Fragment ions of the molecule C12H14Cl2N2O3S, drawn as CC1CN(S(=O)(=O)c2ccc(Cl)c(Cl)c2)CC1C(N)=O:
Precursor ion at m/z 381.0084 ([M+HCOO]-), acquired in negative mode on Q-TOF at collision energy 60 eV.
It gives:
Dominant (above 30% of base peak): 208.9248 [C6H3Cl2O2S-]. Intermediate (5-30%): 144.9605 144.9633 146.0574 208.9304 223.9359 [C6H4Cl2NO2S-]. Minor (below 5%): 223.9293.
Collision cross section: 176.9
